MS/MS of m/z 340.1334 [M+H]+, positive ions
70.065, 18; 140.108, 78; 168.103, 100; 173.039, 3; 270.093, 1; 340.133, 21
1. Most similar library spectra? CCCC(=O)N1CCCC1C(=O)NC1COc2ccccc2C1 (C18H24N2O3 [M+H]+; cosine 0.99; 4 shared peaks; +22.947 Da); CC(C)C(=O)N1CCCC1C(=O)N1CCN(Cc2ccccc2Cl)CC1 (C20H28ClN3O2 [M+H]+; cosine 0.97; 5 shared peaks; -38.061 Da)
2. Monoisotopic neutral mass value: 339.1253
3. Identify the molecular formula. C15H21N3O4S
4. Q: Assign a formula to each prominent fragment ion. 168.103 C9H14NO2+; 140.108 C8H14NO+; 70.065 C4H8N+
5. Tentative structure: COC(=O)Cc1csc(NC(=O)C2CCCN2C(=O)C(C)C)n1
6. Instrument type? Bruker timsTOF Pro 2
7. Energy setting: 20 eV
8. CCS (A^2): 179.4
